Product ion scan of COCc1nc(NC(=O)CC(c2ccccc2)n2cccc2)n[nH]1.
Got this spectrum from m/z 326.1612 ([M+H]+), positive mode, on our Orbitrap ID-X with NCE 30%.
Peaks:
strong (>30%): 131.049 141.041 155.056 156.081
medium (5-30%): 97.051 115.061 123.030 129.077 180.081 198.092 227.093 308.151
